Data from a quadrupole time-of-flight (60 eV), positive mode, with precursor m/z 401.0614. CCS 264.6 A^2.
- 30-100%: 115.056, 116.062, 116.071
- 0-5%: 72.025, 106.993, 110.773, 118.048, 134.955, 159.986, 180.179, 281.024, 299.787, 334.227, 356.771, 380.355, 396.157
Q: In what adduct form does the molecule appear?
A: [M+H]+
Q: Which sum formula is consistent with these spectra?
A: C18H17BrN4O2
Q: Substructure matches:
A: amide, benzene ring, pyrazole, aryl bromide
Q: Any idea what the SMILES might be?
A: Cc1oc(-c2cnn(C)c2)nc1C(=O)NC1CCc2c(Br)cccc21
Q: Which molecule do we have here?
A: N-(4-bromo-2,3-dihydro-1H-inden-1-yl)-5-methyl-2-(1-methyl-1H-pyrazol-4-yl)-1,3-oxazole-4-carboxamide
